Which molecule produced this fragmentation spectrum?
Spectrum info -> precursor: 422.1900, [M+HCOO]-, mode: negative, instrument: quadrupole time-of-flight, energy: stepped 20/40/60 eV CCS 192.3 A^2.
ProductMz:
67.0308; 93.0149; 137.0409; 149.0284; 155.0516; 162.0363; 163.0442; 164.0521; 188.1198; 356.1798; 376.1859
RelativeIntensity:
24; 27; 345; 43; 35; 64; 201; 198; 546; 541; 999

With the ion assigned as [M+HCOO]-, the free molecule has mass 422.1900 - 44.9982 = 377.1918.
We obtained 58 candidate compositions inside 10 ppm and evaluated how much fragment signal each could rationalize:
C20H25F2N3O2 +0.8 ppm, 100%
C13H25F2N9S -1.0 ppm, 100%
C15H26ClF2N7 +3.1 ppm, 100%
Fragments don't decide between C20H25F2N3O2 and C13H25F2N9S here. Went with C20H25F2N3O2 (+0.8 ppm, RDBE 9).
Given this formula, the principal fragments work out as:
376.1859 C20H24F2N3O2-, loss of formic acid from the adduct (CH2O2)
188.1198 C11H14N3-, loss of C10H12F2O4
164.0521 C9H7FNO-, loss of C12H19FN2O3
163.0442 C9H6FNO-, loss of C12H20FN2O3
162.0363 C9H5FNO-, loss of C12H21FN2O3
149.0284 C8H4FNO-, loss of C13H22FN2O3
Compound: O1CCCC(C(=O)NC(C)c2ccc(F)cc2F)C1c1ccnn1C(C)C; Formula: C20H25F2N3O2
